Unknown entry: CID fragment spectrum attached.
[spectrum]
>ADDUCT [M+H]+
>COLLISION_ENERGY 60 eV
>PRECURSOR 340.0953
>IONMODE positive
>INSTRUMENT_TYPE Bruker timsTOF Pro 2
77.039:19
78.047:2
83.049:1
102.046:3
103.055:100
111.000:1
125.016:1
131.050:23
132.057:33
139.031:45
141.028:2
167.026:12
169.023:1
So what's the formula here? C16H18ClNO5
Which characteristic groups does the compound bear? amide, alcohol, benzene ring, aryl chloride
In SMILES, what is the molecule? O=C(NC1CCOc2c(Cl)cccc21)C1=CC(O)C(O)C(O)C1
